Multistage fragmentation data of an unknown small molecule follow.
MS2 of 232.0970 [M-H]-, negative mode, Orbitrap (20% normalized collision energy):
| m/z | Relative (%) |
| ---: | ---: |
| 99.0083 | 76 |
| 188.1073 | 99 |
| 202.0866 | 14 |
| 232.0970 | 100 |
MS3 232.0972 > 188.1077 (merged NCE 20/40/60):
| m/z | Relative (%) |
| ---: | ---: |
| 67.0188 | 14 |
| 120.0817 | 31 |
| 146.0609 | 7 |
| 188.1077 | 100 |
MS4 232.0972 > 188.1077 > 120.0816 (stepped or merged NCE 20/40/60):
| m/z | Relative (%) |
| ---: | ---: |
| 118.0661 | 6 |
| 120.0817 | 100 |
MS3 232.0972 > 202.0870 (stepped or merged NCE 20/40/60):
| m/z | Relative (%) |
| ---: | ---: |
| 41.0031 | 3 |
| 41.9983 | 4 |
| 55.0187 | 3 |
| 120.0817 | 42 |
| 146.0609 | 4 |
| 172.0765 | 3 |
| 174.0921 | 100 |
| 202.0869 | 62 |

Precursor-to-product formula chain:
C13H14NO3- -(CO2)-> C12H14NO- -(C4H4O)-> C8H10N-
C13H14NO3- -(CH2O)-> C12H12NO2-
formula	C13H15NO3
smiles	Cc1ccc(N2CC(C(=O)O)CC2=O)cc1C
